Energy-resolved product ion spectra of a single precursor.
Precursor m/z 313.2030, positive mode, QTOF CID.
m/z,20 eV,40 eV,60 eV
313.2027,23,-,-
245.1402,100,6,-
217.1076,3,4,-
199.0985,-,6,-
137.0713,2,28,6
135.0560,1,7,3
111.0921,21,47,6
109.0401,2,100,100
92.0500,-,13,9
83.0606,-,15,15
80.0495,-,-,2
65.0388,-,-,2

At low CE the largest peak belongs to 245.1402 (C13H17N4O+); by high CE, 109.0401 (C5H5N2O+) is largest.
Question: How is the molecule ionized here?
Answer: [M+H]+
Question: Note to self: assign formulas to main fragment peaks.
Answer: 245.1402 C13H17N4O+, 137.0713 C7H9N2O+, 111.0921 C6H11N2+, 109.0401 C5H5N2O+, 92.0500 C6H6N+, 83.0606 C4H7N2+
Question: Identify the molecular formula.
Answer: C18H24N4O
Question: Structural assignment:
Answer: CCn1nc(C)cc1C(=O)Nc1cccc(NC2CCCC2)c1
